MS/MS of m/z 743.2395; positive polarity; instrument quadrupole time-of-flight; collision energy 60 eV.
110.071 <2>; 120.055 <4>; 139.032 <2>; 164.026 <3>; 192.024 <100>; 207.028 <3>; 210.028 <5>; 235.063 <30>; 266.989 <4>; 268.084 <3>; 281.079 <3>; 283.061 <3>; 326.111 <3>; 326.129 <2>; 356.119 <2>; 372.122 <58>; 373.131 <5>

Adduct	[2M+H]+
Formula	C16H17N7O2S
Smiles	Cn1cc(-c2nc(C(=O)N3CCN(c4cnn(C)c4)C(=O)C3)cs2)cn1
